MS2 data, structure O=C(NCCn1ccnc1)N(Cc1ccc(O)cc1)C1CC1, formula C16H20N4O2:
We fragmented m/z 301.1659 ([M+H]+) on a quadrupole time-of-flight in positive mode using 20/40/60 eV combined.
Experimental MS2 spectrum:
77.0394 66 C6H5+
84.0450 26 C4H6NO+
107.0498 567 C7H7O+
127.0872 999 C6H11N2O+
233.1292 705 C13H17N2O2+
301.1666 42 C16H21N4O2+
Ion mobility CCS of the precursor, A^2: 165.0
